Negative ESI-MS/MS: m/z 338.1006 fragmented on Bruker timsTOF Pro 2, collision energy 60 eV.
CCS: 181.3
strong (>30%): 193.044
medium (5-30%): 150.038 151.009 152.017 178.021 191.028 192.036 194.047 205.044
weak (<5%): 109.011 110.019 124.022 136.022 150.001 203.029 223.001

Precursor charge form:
[M-H]-
Mass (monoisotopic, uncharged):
339.1075
Which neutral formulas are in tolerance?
C15H21N3O2S2 (+1.1 ppm), C8H18F4N5O3P (-1.4 ppm), C20H18FNOS (-4.2 ppm), C8H21F3N5O2PS (-7.9 ppm); 71 CHNOPSFCl formulas within 10 ppm
Which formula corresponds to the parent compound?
C15H21N3O2S2
Note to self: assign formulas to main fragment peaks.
193.044 C9H9N2OS-, 192.036 C9H8N2OS-, 191.028 C9H7N2OS-
Anyone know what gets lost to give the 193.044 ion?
C6H11NOS
Structure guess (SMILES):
[nH]1c(CSCC(=O)NC(C)(C)C)nc2sc(C)c(C)c2c1=O
